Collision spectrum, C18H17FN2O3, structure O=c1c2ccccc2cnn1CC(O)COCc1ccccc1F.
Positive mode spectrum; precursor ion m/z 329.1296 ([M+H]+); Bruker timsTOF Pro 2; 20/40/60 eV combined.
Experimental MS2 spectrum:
329.130|0.02 [C18H18FN2O3+]  311.119|0.04 [C18H16FN2O2+]  203.082|0.26 [C11H11N2O2+]  159.056|0.08 [C9H7N2O+]  147.056|0.12  132.045|0.03  109.045|1.00 [C7H6F+]  83.029|0.09
